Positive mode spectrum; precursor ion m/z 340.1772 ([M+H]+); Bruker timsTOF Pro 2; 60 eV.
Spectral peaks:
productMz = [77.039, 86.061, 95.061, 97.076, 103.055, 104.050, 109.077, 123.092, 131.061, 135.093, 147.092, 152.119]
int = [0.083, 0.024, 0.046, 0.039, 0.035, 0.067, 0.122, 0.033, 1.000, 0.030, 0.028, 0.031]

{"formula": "C18H21N5O2", "smiles": "Cc1c(C2OCCC2NC(=O)Cc2ccc3[nH]ncc3c2)cnn1C"}
